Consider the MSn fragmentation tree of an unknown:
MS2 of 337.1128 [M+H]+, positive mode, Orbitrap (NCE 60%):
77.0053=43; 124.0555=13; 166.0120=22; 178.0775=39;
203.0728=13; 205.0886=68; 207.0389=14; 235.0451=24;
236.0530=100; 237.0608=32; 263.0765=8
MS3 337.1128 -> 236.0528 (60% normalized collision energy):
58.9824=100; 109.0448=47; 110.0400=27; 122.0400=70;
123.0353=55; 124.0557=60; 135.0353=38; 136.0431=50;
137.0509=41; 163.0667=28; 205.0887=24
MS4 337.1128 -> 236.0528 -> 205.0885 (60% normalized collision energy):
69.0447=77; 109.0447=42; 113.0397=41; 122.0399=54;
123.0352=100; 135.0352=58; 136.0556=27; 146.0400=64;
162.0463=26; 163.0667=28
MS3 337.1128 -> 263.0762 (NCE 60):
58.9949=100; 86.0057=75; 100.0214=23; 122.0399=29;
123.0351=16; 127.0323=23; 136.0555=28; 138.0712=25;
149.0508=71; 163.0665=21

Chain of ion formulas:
C15H18FN4O2S+ -(C3H6O2)-> C12H12FN4S+
1. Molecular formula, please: C15H17FN4O2S
2. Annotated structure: CCOC(=O)C(C)Sc1nnc2n1CCN2c1ccc(F)cc1
